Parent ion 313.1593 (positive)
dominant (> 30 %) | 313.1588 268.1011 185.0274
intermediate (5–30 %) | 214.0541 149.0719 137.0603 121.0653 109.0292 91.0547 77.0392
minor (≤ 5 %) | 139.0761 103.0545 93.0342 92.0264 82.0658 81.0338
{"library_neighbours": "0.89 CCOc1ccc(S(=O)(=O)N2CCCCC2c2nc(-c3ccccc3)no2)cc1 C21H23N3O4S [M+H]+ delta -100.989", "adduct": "[M+H]+", "candidate_formulas": "C20H21FO2 (-1.7 ppm), C13H18F2N6O (+3.2 ppm), C11H24N2O8 (-4.0 ppm), C15H24N2O3S (+4.0 ppm); 36 CHNOPSFCl formulas within 10 ppm", "formula": "C15H24N2O3S", "rdbe": "5", "smiles": "C(C)Oc1ccc(S(=O)(=O)N2CCCC(N(C)C)C2)cc1", "name": "1-(4-ethoxybenzenesulfonyl)-N,N-dimethylpiperidin-3-amine", "instrument": "Bruker timsTOF Pro 2", "collision_energy": "stepped 20/40/60 eV", "ccs": "172.4"}
